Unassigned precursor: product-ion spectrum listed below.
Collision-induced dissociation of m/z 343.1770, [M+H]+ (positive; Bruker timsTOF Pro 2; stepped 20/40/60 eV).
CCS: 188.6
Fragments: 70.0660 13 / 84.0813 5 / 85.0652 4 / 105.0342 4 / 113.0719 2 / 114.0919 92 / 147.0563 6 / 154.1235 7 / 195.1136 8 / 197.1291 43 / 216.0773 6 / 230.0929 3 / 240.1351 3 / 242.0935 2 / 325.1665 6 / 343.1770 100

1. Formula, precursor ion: C18H23N4O3+
2. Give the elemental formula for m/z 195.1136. C10H15N2O2+
3. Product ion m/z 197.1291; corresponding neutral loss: C8H6N2O
4. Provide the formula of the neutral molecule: C18H22N4O3
5. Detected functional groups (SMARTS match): amide; tertiary amine; benzene ring
6. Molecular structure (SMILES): O=C(NCC1CCN1C1CCOCC1)c1nnc(-c2ccccc2)o1
